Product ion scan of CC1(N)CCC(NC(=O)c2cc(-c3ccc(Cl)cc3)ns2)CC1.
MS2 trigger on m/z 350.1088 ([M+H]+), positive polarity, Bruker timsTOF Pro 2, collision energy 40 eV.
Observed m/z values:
No., peak_mz, Int.
1, 67.0548, 12
2, 93.0707, 7
3, 95.0863, 100
4, 195.9991, 33
5, 221.9780, 11
6, 239.0046, 15
7, 333.0820, 5
CCS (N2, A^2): 193.4
